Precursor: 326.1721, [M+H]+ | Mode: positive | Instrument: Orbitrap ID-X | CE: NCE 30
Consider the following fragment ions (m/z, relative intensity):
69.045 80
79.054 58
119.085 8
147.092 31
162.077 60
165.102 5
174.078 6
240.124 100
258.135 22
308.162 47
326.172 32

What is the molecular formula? C16H19N7O. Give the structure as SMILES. OC1CC(Cn2cccn2)CC1Nc1nccc(-n2ccnc2)n1.
